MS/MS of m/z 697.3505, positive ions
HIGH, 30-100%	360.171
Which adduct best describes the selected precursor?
[2M+Na]+
What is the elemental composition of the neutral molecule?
C17H24FN3O3
Index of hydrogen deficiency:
7
Instrument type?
Bruker timsTOF Pro 2
CE:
20 eV
CCS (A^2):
259.7
